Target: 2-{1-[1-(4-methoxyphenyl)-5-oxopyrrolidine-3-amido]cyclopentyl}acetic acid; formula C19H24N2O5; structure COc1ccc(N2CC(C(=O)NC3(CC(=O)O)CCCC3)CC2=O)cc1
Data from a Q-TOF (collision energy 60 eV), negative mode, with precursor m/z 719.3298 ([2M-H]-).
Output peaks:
large at m/z 98.0250	359.1615	233.0934.
medium at m/z 142.0897.
Collision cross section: 257.8
